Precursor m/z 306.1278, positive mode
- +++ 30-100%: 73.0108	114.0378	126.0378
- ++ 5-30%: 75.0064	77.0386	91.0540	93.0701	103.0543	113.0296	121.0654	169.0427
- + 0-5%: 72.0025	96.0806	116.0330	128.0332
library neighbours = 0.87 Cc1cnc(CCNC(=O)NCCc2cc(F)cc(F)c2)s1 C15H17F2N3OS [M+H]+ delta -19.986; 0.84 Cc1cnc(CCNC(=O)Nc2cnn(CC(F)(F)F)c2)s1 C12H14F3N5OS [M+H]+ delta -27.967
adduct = [M+H]+
candidate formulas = C15H19N3O2S (+2.4 ppm), C17H17F2NO2 (-7.2 ppm), C8H16FN9OS (+7.4 ppm); 39 CHNOPSFCl formulas within 10 ppm
formula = C15H19N3O2S
precursor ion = C15H20N3O2S+
smiles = Cc1cnc(CCNC(=O)NCCc2ccc(O)cc2)s1
instrument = Bruker timsTOF Pro 2
collision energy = 60 eV
ccs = 165.0
